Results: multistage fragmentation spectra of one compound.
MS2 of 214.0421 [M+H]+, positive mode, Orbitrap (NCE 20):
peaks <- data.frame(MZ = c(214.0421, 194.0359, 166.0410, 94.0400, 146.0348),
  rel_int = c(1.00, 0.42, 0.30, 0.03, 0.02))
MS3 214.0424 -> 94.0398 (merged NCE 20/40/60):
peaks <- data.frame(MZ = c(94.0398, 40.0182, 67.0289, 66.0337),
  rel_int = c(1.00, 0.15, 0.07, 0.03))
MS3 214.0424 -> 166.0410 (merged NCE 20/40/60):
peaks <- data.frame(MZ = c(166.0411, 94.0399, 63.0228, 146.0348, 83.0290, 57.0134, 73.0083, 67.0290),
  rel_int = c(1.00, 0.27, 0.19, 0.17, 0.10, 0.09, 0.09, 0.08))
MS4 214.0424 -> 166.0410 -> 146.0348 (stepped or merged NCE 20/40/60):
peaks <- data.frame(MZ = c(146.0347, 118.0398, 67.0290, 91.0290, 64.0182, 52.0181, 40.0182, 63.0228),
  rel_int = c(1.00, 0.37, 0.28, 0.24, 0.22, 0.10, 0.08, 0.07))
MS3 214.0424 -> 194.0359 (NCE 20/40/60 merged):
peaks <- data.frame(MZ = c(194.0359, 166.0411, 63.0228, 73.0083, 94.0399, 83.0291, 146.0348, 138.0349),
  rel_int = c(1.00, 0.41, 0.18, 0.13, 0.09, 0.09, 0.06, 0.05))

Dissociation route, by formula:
C8H6F2N3O2+ -(CHFO)-> C7H5FN3O+ -(FH)-> C7H4N3O+
C8H6F2N3O2+ -(FH)-> C8H5FN3O2+
FORMULA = C8H5F2N3O2
SMILES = O=C(O)c1cnc2ccnn2c1C(F)F
